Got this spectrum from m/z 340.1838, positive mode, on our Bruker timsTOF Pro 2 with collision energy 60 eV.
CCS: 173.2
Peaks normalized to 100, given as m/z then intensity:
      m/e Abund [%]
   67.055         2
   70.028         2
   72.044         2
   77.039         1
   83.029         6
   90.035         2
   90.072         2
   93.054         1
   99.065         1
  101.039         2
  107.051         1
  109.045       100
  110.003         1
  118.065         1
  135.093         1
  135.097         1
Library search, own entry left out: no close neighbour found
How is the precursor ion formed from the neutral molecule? [M+H]+
Formula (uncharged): C17H23F2N3O2
Note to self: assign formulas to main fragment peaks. 109.045 C7H6F+
Elucidated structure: CC(NC(=O)NCC1(c2ccc(F)cc2)CCC1)C(=O)NCCF
